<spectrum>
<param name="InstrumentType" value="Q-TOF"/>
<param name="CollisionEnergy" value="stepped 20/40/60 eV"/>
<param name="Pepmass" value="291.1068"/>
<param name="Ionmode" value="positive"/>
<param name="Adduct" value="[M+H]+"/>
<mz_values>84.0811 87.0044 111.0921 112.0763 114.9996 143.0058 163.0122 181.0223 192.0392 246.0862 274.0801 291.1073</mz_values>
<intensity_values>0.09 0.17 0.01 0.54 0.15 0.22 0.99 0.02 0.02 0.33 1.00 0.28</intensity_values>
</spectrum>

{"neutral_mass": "290.0991", "precursor_ion": "C11H14F3N4O2+", "fragments": "274.0801 C11H11F3N3O2+; 246.0862 C10H11F3N3O+; 163.0122 C5H2F3N2O+; 112.0763 C6H10NO+; 84.0811 C5H10N+", "neutral_losses": "H3N (ammonia) to 274.0801; CH3NO (formamide (or NH3 + CO)) to 246.0862", "diagnostic_ions": "84.0811 = tetrahydropyridinium (piperidine type)", "formula": "C11H13F3N4O2", "rdbe": "6", "groups": "amide; piperidine; pyrazole; trifluoromethyl", "smiles": "NC(=O)C1CCCN(C(=O)c2cc(C(F)(F)F)[nH]n2)C1"}
